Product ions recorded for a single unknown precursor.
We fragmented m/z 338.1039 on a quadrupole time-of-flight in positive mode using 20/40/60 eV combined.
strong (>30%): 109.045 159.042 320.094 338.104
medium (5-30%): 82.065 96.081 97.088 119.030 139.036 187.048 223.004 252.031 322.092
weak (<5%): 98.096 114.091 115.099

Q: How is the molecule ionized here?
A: [M+H]+
Q: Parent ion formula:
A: C14H19F3NO3S+
Q: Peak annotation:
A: 320.094 C14H17F3NO2S+; 252.031 C9H9F3NO2S+; 223.004 C8H6F3O2S+; 159.042 C8H6F3+; 139.036 C8H5F2+; 97.088 C6H11N+; 96.081 C6H10N+; 82.065 C5H8N+
Q: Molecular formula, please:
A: C14H18F3NO3S
Q: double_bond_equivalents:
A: 5
Q: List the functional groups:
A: alcohol, sulfonamide, benzene ring, piperidine, trifluoromethyl
Q: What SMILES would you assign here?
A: CC1CN(S(=O)(=O)c2ccc(CC(F)(F)F)cc2)CCC1O
